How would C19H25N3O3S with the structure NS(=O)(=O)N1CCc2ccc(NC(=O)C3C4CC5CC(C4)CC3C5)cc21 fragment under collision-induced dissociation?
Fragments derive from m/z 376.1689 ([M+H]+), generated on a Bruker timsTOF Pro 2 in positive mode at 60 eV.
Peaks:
77.039 -> I=9
79.055 -> I=11
81.070 -> I=3
91.055 -> I=4
93.071 -> I=16
106.066 -> I=50
107.086 -> I=10
116.050 -> I=8
132.069 -> I=4
133.077 -> I=40
135.117 -> I=100
267.186 -> I=2
CCS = 192.5
